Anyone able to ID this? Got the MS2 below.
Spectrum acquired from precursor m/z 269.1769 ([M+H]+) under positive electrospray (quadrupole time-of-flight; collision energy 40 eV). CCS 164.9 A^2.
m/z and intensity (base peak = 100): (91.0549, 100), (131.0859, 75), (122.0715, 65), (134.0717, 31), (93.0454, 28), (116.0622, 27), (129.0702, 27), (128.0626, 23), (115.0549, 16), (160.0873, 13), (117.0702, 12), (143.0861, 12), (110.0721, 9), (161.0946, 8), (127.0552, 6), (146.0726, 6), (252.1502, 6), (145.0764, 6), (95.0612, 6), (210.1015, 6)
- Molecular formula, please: C16H20N4
- Structure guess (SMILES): c1cccc(C2CN(c3nccnc3C)CC2CN)c1
